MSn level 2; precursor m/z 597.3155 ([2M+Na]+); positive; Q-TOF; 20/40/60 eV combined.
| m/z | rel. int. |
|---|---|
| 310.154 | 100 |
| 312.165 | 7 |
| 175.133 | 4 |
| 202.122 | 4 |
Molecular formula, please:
C16H21N3O2
Annotate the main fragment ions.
310.154 C16H21N3NaO2+, 202.122 C13H16NO+
Anyone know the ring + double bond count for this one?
8
Inferred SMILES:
O=C(CN(CC1CCC1)c1ccccc1)N1CCNC1=O
